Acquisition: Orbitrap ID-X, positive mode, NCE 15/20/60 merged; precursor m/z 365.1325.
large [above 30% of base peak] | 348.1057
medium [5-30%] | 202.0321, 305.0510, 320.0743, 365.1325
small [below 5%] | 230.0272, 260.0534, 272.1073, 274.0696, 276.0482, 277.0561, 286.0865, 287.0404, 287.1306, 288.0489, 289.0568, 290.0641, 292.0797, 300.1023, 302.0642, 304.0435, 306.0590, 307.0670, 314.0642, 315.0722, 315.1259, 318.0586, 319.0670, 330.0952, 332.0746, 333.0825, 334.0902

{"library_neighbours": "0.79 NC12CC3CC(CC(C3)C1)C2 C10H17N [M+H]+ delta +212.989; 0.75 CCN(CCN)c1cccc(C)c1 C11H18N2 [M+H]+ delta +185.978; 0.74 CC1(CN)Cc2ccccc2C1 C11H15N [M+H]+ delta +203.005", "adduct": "[M+H]+", "neutral_mass": "364.1245", "formula": "C21H20N2O2S", "rdbe": "13", "smiles": "Cc1cc(O)c(-c2ccc(C(C)CN)cc2)c2c1[nH]c(=O)c1sccc12"}
